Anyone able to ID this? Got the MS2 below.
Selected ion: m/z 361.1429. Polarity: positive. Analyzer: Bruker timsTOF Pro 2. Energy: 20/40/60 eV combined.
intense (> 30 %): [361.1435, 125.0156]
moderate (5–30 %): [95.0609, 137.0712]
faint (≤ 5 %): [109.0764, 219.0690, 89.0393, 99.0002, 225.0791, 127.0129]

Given [M+H]+, one obtains M = 361.1429 - 1.0073 = 360.1356 Da.
Mass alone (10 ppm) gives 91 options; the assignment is C18H21ClN4O2, error +0.9 ppm, RDBE 10.
MS2 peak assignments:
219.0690 C12H12ClN2+, loss of C6H10N2O2
137.0712 C7H9N2O+, loss of C11H13ClN2O
125.0156 C7H6Cl+, loss of C11H16N4O2; chlorobenzyl
109.0764 C6H9N2+, loss of C12H13ClN2O2
95.0609 C5H7N2+, loss of C13H15ClN2O2
89.0393 C7H5+, loss of C11H17ClN4O2
Our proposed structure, Cn1cncc1CCC(=O)N1CCN(Cc2ccc(Cl)cc2)C(=O)C1, matches the formula C18H21ClN4O2.
